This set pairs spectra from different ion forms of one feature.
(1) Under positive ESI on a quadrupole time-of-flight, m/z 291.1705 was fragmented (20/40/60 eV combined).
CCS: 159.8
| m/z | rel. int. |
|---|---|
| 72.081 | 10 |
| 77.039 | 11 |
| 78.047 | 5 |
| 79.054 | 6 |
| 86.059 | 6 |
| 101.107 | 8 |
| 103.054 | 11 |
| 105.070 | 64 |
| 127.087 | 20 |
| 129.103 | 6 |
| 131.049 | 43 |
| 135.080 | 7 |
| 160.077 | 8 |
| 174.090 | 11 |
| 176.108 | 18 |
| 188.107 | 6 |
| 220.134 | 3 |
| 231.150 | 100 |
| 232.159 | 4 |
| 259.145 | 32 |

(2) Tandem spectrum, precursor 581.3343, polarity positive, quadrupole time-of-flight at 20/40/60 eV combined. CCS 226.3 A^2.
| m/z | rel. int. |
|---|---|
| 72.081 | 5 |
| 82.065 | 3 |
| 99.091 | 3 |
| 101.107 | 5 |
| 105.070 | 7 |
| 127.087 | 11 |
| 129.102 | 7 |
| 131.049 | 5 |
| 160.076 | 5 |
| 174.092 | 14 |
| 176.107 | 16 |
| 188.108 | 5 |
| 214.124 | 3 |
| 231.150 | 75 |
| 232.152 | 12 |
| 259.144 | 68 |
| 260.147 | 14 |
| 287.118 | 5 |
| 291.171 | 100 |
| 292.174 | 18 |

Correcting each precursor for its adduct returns 290.1632 from 291.1705 as [M+H]+, 290.1635 from 581.3343 as [2M+H]+.
{"formula": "C16H22N2O3", "fragments": "from the [2M+H]+ precursor, 291.171 C16H23N2O3+; 259.144 C15H19N2O2+; 231.150 C14H19N2O+; 176.107 C11H14NO+; 174.092 C11H12NO+", "smiles": "COCc1cccc(CC(=O)N2CCCNC(=O)C2C)c1"}
